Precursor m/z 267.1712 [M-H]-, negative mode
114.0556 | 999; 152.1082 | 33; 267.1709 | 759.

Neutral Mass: 268.1787
Candidate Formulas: C14H24N2O3 (-0.8 ppm), C8H25N6O2P (+3.0 ppm), C7H21FN8O2 (+4.9 ppm), C11H25FN2O4 (-5.1 ppm); 10 CHNOPSFCl formulas within 10 ppm
Formula: C14H24N2O3
Smiles: O=C(C1CCN(CC(C)C)C1)N1CCCC1C(=O)O
Instrument: Bruker timsTOF Pro 2
Collision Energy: 20/40/60 eV combined
Ccs: 172.4
